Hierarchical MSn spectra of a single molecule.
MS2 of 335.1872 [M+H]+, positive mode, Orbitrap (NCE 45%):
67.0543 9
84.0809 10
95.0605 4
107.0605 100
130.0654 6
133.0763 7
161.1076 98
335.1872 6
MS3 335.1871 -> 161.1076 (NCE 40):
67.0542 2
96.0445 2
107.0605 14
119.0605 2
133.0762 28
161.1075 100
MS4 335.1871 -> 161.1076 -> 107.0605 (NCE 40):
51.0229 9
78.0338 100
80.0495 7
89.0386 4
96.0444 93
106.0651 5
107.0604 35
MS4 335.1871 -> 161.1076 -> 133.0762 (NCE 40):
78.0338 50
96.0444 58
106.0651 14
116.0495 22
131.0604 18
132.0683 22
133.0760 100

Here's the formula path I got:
C20H23N4O+ -(C10H10N2O)-> C10H13N2+ -(C4H6)-> C6H7N2+
C20H23N4O+ -(C10H10N2O)-> C10H13N2+ -(C2H4)-> C8H9N2+
- What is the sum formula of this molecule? C20H22N4O
- Compound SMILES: N#Cc1ccc(CCC(=O)NCC2CCCN2c2ccccn2)cc1
